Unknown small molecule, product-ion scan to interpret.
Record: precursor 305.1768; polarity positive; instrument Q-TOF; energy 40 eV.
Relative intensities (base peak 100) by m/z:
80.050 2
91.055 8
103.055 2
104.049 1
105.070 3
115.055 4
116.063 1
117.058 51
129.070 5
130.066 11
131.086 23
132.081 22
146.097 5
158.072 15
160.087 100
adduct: [M+H]+
formula: C19H20N4
smiles: c1cncc(-c2n[nH]cc2CNC2CCc3ccccc3C2)c1
